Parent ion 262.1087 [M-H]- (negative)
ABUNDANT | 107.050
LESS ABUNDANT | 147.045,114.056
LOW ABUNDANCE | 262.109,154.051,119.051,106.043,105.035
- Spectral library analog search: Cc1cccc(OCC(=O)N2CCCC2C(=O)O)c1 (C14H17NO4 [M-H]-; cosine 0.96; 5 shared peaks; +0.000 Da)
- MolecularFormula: C14H17NO4
- Major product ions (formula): 147.045 C9H7O2-; 114.056 C5H8NO2-; 107.050 C7H7O-
- SMILES: Cc1ccc(OCC(=O)N2CCCC2C(=O)O)cc1
- Structure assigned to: (2R)-1-[2-(4-methylphenoxy)acetyl]pyrrolidine-2-carboxylic acid
- Instrument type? Bruker timsTOF Pro 2
- Collision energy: 20/40/60 eV combined
- CCS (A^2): 166.2
